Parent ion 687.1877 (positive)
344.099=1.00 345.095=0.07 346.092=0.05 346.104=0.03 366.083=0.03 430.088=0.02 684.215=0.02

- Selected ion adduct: [2M+H]+
- Neutral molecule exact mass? 343.0915
- Give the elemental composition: C13H15F2N5O2S
- MS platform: Bruker timsTOF Pro 2
- Energy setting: 20 eV
- CCS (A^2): 239.5
